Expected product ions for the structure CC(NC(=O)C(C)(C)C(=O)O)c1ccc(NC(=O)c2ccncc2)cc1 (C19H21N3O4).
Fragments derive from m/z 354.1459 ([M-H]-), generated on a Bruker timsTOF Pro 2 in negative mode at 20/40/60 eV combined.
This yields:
78.0343|73 C5H4N-
189.1029|110 C11H13N2O-
197.0724|170 C12H9N2O-
223.0873|346 C14H11N2O-
224.0951|364
225.1026|71 C14H13N2O-
240.1144|64 C14H14N3O-
310.1563|999 C18H20N3O2-
